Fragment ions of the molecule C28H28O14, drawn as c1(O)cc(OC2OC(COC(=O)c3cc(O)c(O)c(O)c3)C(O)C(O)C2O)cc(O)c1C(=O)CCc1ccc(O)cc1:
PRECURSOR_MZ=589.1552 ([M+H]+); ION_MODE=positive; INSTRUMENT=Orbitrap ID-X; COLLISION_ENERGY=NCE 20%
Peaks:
FAINT [below 5%] | 317.1022 [C17H17O6+] 169.0499 [C8H9O4+] 149.0599 [C9H9O2+] 97.0284 [C5H5O2+]
MODERATE [5-30%] | 315.0713 [C13H15O9+] 297.0608 [C13H13O8+] 145.0496 [C6H9O4+] 127.0389 [C6H7O3+] 107.0492 [C7H7O+]
INTENSE [above 30% of base peak] | 275.0916 [C15H15O5+] 171.0290 [C7H7O5+] 153.0182 [C7H5O4+]
